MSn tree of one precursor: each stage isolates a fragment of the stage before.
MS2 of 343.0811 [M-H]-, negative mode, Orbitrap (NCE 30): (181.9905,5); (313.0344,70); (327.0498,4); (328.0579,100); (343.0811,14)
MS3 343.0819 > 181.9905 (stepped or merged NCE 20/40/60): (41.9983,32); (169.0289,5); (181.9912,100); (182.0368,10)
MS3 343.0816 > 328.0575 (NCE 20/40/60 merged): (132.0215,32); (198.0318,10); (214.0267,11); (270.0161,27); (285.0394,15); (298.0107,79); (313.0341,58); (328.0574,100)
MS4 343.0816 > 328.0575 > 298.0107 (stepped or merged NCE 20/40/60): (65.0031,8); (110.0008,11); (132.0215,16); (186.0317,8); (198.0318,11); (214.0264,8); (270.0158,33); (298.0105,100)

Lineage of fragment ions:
C18H15O7- -(CH3)-> C17H12O7- -(C2H6)-> C15H6O7-
{"formula": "C18H16O7", "name": "Eupatilin", "smiles": "COc1ccc(-c2cc(=O)c3c(O)c(OC)c(O)cc3o2)cc1OC"}
